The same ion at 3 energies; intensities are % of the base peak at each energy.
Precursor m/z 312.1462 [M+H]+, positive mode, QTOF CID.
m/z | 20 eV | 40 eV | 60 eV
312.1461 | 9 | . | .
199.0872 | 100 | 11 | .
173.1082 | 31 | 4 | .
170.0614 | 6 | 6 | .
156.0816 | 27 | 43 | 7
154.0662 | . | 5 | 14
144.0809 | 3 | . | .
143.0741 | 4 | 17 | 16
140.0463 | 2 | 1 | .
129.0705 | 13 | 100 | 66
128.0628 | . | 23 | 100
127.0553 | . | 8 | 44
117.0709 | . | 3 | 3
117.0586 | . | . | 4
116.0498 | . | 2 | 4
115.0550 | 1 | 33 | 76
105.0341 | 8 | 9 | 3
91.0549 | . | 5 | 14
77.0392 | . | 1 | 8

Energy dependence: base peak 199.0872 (C12H11N2O+) at low CE -> 128.0628 (C10H8+) at high CE.
1. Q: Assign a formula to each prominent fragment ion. 199.0872 C12H11N2O+; 173.1082 C11H13N2+; 156.0816 C11H10N+; 154.0662 C11H8N+; 143.0741 C10H9N+; 129.0705 C10H9+; 128.0628 C10H8+; 127.0553 C10H7+
2. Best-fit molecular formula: C16H17N5O2
3. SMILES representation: Cc1nonc1CNC(=O)N1CC(C#N)C(c2ccccc2)C1
